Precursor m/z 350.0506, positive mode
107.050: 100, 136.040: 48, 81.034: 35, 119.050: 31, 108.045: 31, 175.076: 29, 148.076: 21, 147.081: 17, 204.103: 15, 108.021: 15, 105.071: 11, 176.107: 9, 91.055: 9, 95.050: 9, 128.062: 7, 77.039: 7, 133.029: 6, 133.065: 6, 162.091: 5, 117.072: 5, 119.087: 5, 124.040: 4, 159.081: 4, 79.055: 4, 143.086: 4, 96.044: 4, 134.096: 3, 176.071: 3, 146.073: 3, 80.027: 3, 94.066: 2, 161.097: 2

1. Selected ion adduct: [M+H]+
2. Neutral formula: C15H16BrN3O2
3. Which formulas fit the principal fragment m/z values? 136.040 C7H6NO2+, 107.050 C7H7O+, 81.034 C5H5O+
4. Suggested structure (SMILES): O=C(c1ccc(Cn2cc(Br)cn2)o1)N1CCC12CCC2
5. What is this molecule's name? 1-{5-[(4-bromo-1H-pyrazol-1-yl)methyl]furan-2-carbonyl}-1-azaspiro[3.3]heptane
6. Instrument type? Bruker timsTOF Pro 2
7. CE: 40 eV
8. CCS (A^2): 175.5
